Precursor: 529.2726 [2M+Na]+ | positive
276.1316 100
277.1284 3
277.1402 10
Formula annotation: C12H19N3O3. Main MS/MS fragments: 276.1316 C12H19N3NaO3+. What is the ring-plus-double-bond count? 5. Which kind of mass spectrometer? Bruker timsTOF Pro 2. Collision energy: 40 eV. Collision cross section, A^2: 234.4.
